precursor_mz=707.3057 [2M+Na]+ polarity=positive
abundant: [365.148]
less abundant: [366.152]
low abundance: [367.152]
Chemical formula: C19H22N2O4. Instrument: Bruker timsTOF Pro 2. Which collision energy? 20 eV. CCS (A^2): 259.9.
